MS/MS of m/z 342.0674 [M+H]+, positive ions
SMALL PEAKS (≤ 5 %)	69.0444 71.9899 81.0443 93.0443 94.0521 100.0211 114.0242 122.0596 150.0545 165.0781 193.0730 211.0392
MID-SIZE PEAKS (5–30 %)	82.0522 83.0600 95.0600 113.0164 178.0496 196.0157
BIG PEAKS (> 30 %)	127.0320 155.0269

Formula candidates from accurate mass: C14H16ClN3O3S (+0.1 ppm), C20H8FN3O2 (+0.2 ppm), C9H19ClF2NO6P (-1.6 ppm), C17H12ClF4N (+2.0 ppm), C8H17ClN7O2PS (+3.1 ppm); 55 CHNOPSFCl formulas within 5 ppm. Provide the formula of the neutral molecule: C14H16ClN3O3S. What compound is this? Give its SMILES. COc1cc(OC)c(NC(=O)CSc2nccn2C)cc1Cl. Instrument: Orbitrap ID-X. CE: 60% (normalized).
